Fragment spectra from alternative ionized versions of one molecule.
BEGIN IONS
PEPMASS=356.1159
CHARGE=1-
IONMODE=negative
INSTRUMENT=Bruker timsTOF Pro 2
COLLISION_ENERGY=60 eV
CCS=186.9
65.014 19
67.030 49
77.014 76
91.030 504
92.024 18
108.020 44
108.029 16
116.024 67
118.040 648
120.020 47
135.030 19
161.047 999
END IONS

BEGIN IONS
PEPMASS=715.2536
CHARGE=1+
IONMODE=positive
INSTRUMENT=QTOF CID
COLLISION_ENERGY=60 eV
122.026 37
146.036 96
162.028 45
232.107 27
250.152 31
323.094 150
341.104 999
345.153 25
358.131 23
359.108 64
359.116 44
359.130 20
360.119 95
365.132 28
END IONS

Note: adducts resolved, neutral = 357.1232 from 356.1159 as [M-H]-, 357.1232 from 715.2536 as [2M+H]+.
FORMULA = C20H15N5O2
FRAGMENTS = from the [M-H]- precursor, 161.047 C7H5N4O-; 118.040 C6H4N3-; 116.024 C6H2N3-
SMILES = NC(=O)c1cnn2c(C(=O)Nc3ccccc3-c3ccccc3)ccnc12
